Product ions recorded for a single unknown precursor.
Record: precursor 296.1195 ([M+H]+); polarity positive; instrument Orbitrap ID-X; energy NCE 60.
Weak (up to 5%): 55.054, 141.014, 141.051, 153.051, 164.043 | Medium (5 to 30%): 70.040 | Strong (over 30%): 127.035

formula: C14H15F2N3O2
smiles: OCC1COC(Cn2cncn2)(c2ccc(F)cc2F)C1
